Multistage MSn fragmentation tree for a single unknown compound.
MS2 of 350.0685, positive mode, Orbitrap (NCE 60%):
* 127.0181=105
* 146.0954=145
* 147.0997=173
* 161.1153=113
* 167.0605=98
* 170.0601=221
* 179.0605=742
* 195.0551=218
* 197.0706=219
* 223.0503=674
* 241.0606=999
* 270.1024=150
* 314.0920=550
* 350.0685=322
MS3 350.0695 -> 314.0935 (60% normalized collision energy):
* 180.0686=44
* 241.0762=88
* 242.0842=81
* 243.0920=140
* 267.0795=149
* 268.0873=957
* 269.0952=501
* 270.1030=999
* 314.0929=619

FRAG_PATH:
C19H13ClN3O2+ -(ClH)-> C19H12N3O2+
{"adduct": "[M+H]+", "formula": "C19H12ClN3O2", "class": "Organoheterocyclic compounds > Diazanaphthalenes > Naphthyridines", "smiles": "O=C(O)c1ccc2c(c1)nc(Nc1cccc(Cl)c1)c1ccncc12", "name": "Silmitasertib"}
